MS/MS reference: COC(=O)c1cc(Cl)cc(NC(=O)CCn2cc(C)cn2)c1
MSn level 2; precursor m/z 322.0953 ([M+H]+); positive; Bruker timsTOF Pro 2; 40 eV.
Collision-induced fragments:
+++ (over 30%) | 83.0605 208.0167
++ (5 to 30%) | 137.0711 180.0216 222.0320
+ (up to 5%) | 117.0576 154.0066 169.0060
